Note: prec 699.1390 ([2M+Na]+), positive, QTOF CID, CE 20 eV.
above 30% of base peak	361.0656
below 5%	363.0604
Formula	C15H18N2O3S2
